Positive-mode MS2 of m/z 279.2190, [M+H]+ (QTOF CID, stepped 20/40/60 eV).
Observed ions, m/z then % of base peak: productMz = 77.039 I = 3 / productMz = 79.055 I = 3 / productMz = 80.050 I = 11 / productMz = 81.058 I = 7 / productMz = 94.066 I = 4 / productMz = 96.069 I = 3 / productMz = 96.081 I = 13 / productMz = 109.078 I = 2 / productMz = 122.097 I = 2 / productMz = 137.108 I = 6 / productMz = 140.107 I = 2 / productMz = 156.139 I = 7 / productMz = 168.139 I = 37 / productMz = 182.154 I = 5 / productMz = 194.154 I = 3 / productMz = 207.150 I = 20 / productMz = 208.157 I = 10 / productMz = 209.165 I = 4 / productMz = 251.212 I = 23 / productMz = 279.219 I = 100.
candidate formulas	C15H26N4O (+3.8 ppm), C12H30N4OS (-8.3 ppm), C8H23FN10 (+9.4 ppm); 7 CHNOPSFCl formulas within 10 ppm
formula	C15H26N4O
fragments	168.139 C10H18NO+, 156.139 C9H18NO+, 96.081 C6H10N+, 94.066 C6H8N+, 81.058 C5H7N+, 80.050 C5H6N+, 77.039 C6H5+
name	4-(oxolan-3-yl)-1-{[1-(propan-2-yl)-1H-1,2,3-triazol-4-yl]methyl}piperidine
smiles	CC(C)n1cc(CN2CCC(C3CCOC3)CC2)nn1
